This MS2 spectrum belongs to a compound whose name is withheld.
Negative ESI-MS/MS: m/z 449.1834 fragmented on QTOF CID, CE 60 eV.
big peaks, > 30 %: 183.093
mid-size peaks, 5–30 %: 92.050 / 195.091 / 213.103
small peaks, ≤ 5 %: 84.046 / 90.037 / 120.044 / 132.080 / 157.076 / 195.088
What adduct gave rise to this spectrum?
[M+HCOO]-
What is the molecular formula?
C23H24N4O3
Ring/double-bond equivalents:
14
Predicted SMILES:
c1(NC(C)=O)ccc(CNC(=O)C2CCOC2c2cnn(-c3ccccc3)c2)cc1
